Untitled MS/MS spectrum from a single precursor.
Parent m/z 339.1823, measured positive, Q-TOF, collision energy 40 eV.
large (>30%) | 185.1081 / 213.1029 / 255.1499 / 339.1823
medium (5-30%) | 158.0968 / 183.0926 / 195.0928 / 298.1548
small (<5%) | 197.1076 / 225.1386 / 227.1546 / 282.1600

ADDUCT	[M+H]+
FORMULA	C19H22N4O2
SMILES	Cc1nnc(C2CN(c3c(C)c(C)nc4ccccc34)CC(C)O2)o1
NAME	2,3-dimethyl-4-[(2R,6R)-2-methyl-6-(5-methyl-1,3,4-oxadiazol-2-yl)morpholin-4-yl]quinoline
